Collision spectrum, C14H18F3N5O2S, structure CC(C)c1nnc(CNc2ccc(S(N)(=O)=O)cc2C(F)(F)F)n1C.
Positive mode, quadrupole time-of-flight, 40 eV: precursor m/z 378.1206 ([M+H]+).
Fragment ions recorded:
masses = [84.0818,110.0720,111.0798,124.0878,126.1035,138.1032,233.0200,257.1206,277.1271,281.1036,282.1094,293.1217,297.1332,313.1286,338.1087,358.1160]
heights = [4,5,21,11,53,100,22,5,28,3,7,6,84,32,12,3]
annotation = ["","","","","C6H12N3+","","","","","","","","C14H16F3N4+","","C14H17FN5O2S+","C14H18F2N5O2S+"]
Ion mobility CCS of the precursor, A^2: 186.5
